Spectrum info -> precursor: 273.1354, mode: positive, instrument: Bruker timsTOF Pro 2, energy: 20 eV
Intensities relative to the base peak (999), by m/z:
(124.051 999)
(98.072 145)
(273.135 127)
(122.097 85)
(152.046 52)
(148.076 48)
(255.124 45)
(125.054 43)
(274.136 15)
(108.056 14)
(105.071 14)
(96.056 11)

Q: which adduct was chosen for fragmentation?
[M+H]+
Elemental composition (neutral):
C14H16N4O2
Proposed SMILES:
Cc1cc(C)cc(NC(=O)C(=O)Nc2ccn(C)n2)c1
